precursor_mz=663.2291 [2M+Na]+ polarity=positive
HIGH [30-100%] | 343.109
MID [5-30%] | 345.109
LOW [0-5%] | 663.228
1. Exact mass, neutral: 320.1195
2. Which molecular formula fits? C16H20N2O3S
3. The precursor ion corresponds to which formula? C32H40N4NaO6S2+
4. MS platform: Bruker timsTOF Pro 2
5. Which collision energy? 20 eV
6. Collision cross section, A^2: 253.2
